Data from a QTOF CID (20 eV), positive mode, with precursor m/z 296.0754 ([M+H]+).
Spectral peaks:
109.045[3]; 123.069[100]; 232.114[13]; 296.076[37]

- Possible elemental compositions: C14H14FNO3S (+1.0 ppm), C11H19Cl2N3S (+1.5 ppm), C11H13ClF3N3O (-6.1 ppm); 43 CHNOPSFCl formulas within 10 ppm
- Determine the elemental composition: C14H14FNO3S
- Substructure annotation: sulfone, benzene ring, pyridine, aryl fluoride
- Predicted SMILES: Cn1ccc(CS(=O)(=O)Cc2ccc(F)cc2)cc1=O
- Identify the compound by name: 4-{[(4-fluorophenyl)methanesulfonyl]methyl}-1-methyl-1,2-dihydropyridin-2-one
